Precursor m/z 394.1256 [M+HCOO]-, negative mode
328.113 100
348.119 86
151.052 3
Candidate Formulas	C15H25FNO3PS (-0.8 ppm), C12H23F4N3S2 (+1.3 ppm), C9H22ClF2N7OS (+3.1 ppm), C17H20FN3O2S (+3.9 ppm); 75 CHNOPSFCl formulas within 10 ppm
Formula	C17H20FN3O2S
Fragments	348.119 C17H19FN3O2S-, 328.113 C17H18N3O2S-
Neutral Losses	CH2O2 (formic acid from the adduct) to 348.119
Smiles	Cn1cc(C(=O)NCC2CC(F)CN2Cc2cccs2)ccc1=O
Instrument	Bruker timsTOF Pro 2
Collision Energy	20 eV
Ccs	193.7
